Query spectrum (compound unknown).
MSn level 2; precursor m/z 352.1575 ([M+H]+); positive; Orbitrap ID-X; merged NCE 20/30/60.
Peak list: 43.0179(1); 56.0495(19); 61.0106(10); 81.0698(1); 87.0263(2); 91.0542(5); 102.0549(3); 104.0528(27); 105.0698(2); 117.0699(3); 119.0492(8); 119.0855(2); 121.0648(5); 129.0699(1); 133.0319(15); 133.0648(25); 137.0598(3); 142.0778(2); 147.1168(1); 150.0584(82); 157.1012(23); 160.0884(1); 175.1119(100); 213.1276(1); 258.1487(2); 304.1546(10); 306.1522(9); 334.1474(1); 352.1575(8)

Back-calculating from [M+H]+, 352.1575 - 1.0073 yields a neutral mass of 351.1502 Da.
Note: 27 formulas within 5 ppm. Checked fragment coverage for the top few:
C18H25NO4S -0.6 ppm, 100%
C16H19F2N5O2 -1.3 ppm, 87%
C12H26N5O3PS +2.4 ppm, 88%
C11H22FN7O3S +3.8 ppm, 97%
C13H20F3N5O3 -4.6 ppm, 77%
Best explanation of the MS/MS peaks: C18H25NO4S (-0.6 ppm, RDBE 7).
Annotated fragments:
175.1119 C12H15O+, loss of C6H11NO3S
157.1012 C12H13+, loss of C6H13NO4S
150.0584 C5H12NO2S+, loss of C13H14O2
133.0648 C9H9O+, loss of C9H17NO3S
104.0528 C4H10NS+, loss of C14H16O4
Structural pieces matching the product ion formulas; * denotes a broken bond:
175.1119 *Cc1ccc2c(c1)CCC(C)(C)O2
150.0584 *NC(CCSC)C(=O)O
104.0528 *NC(*)CCSC
We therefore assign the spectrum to CSCCC(NC(=O)Cc1ccc2c(c1)CCC(C)(C)O2)C(=O)O, a compound of formula C18H25NO4S.
Structural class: Organic acids and derivatives > Carboxylic acids and derivatives
